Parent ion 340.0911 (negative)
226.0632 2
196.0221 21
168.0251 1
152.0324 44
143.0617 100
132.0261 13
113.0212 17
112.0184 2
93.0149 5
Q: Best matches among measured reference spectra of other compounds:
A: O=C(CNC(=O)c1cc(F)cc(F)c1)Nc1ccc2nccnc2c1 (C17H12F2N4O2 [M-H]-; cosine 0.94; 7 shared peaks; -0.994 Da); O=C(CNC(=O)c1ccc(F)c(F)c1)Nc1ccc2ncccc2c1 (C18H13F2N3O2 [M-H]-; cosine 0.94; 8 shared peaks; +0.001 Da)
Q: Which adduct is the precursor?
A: [M-H]-
Q: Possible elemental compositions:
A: C18H13F2N3O2 (+2.3 ppm), C8H11F4N9O2 (+3.5 ppm), C8H20ClN9S2 (+3.6 ppm); 80 CHNOPSFCl formulas within 10 ppm
Q: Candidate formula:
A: C18H13F2N3O2
Q: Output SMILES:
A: O=C(CNC(=O)c1cc(F)cc(F)c1)Nc1ccc2ncccc2c1
Q: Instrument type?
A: Bruker timsTOF Pro 2
Q: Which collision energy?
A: 40 eV
Q: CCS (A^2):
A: 180.5
